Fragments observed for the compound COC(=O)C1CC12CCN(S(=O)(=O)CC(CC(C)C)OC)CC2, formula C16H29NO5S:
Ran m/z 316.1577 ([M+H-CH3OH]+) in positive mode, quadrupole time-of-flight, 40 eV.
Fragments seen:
81.070 / 0.44; 82.065 / 0.45; 83.086 / 0.20; 93.057 / 0.28; 93.070 / 0.21; 108.081 / 0.37; 109.065 / 0.36; 110.096 / 1.00
